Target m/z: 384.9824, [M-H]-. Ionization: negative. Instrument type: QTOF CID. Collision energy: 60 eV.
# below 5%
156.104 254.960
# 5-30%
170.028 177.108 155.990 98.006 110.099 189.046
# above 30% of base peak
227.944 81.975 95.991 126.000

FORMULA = C15H12Cl2N2O4S
GROUPS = carboxylic acid, amide, benzene ring, morpholine, thiazole, aryl chloride
SMILES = c1cc(Cl)c(Cl)cc1-c1nc(C(=O)N2CCOC(C(=O)O)C2)cs1
